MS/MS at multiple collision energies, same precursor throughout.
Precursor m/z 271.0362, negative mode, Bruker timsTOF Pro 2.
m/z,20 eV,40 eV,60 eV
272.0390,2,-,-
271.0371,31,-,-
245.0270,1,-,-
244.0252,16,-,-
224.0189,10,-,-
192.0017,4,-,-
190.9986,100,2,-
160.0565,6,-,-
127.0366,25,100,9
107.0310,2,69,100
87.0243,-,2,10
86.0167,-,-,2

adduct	[M-H]-
fragments	244.0252 C10H8F2NO2S-, 190.9986 C7H5F2O2S-, 127.0366 C7H5F2-
formula	C11H10F2N2O2S
name	N-(1-cyanocyclopropyl)-2,4-difluoro-5-methylbenzene-1-sulfonamide
smiles	Cc1cc(S(=O)(=O)NC2(C#N)CC2)c(F)cc1F
